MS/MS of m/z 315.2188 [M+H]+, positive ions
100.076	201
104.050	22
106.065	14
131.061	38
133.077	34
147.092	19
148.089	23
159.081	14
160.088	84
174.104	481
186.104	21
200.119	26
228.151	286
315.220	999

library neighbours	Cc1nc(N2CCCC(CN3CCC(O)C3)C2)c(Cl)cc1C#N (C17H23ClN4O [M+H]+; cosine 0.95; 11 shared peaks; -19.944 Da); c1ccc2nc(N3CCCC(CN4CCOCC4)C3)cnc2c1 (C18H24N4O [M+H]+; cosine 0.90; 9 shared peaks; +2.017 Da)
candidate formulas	C16H31N2O2P (-2.5 ppm), C18H26N4O (+2.7 ppm), C15H30N4OS (-8.0 ppm); 13 CHNOPSFCl formulas within 10 ppm
formula	C18H26N4O
precursor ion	C18H27N4O+
diagnostic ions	100.076 = methylene-morpholinium
rdbe	8
groups	tertiary amine, nitrile, pyridine, piperidine, morpholine
smiles	Cc1cc(C)c(C#N)c(N2CCCC(CN3CCOCC3)C2)n1
name	4,6-dimethyl-2-{3-[(morpholin-4-yl)methyl]piperidin-1-yl}pyridine-3-carbonitrile
instrument	Bruker timsTOF Pro 2
collision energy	20/40/60 eV combined
ccs	175.9
